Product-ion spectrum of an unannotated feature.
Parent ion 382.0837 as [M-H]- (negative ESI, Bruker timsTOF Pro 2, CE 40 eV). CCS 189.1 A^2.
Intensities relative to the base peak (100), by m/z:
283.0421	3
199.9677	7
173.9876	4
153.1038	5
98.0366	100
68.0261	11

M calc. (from [M-H]-): 382.0837 + 1.0073 = 383.0910 Da
Q: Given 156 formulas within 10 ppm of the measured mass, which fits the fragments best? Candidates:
C14H15ClFN7O3 +0.2 ppm, 100%
C11H18FN5O7S -0.3 ppm, 100%
C13H15FN7O4P +0.7 ppm, 100%
C15H19ClN5O3P -1.1 ppm, 100%
C16H19Cl2N5O2 -1.6 ppm, 100%
Rather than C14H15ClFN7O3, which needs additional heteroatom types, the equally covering C16H19Cl2N5O2 is selected (-1.6 ppm, RDBE 9).
With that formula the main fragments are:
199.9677 C8H4Cl2NO-, loss of C8H14N4O
173.9876 C7H6Cl2N-, loss of C9H12N4O2
153.1038 C8H13N2O-, loss of C8H5Cl2N3O
98.0366 C3H4N3O-, loss of C13H14Cl2N2O
68.0261 C2H2N3-, loss of C14H16Cl2N2O2
Parts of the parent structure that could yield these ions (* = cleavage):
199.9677 *C(=O)Nc1cc(Cl)c(C)cc1Cl
173.9876 *Nc1cc(Cl)c(C)cc1Cl
98.0366 *n1cc(CO)nn1
68.0261 *c1cn(*)nn1
We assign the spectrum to N-(2,5-dichloro-4-methylphenyl)-3-[4-(hydroxymethyl)-1H-1,2,3-triazol-1-yl]piperidine-1-carboxamide, formula C16H19Cl2N5O2, SMILES Cc1cc(Cl)c(NC(=O)N2CCCC(n3cc(CO)nn3)C2)cc1Cl.
